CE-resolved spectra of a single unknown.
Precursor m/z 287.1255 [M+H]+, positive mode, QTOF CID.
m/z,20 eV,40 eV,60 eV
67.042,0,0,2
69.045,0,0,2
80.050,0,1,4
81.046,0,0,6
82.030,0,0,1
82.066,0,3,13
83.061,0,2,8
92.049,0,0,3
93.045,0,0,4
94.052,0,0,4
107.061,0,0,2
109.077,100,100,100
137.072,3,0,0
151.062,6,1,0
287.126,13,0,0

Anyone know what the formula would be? C13H14N6O2
State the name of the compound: 2-methoxy-5-{5-[1-(1-methyl-1H-pyrazol-4-yl)ethyl]-1,2,4-oxadiazol-3-yl}pyrazine
What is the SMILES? COc1cnc(-c2noc(C(C)c3cnn(C)c3)n2)cn1
